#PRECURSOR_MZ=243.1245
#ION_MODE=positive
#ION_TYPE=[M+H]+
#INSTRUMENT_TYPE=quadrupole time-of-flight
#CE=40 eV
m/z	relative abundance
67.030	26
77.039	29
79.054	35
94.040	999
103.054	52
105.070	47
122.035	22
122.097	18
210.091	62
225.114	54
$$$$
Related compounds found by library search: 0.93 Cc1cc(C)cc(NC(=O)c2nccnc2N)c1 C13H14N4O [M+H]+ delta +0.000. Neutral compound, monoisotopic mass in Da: 242.1168. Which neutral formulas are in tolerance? C13H14N4O (+1.9 ppm), C10H15FN4O2 (-2.8 ppm), C13H22S2 (+3.8 ppm), C8H14F4N4 (+7.3 ppm), C12H18O5 (+7.4 ppm); 12 CHNOPSFCl formulas within 10 ppm. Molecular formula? C13H14N4O. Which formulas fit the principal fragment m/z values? 225.114 C13H13N4+, 210.091 C12H10N4+, 105.070 C8H9+, 103.054 C8H7+, 94.040 C4H4N3+, 79.054 C6H7+. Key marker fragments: 77.039 = phenyl. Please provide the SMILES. CCc1cccc(NC(=O)c2nccnc2N)c1. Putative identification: 3-amino-N-(3-ethylphenyl)pyrazine-2-carboxamide.
